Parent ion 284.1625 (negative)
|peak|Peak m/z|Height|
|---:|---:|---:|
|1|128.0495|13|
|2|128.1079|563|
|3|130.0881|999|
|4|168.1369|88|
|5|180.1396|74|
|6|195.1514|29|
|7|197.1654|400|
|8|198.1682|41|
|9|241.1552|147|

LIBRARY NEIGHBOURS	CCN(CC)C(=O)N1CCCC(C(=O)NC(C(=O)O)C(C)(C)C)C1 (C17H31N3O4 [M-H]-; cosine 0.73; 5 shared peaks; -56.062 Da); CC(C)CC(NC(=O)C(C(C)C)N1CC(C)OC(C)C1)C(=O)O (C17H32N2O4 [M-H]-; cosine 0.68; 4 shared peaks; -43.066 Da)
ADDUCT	[M-H]-
FORMULA	C13H23N3O4
GROUPS	carboxylic acid; amide; urea; piperidine
SMILES	CC(C)CC(NC(=O)C1CCCN(C(N)=O)C1)C(=O)O
INSTRUMENT	Bruker timsTOF Pro 2
COLLISION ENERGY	40 eV
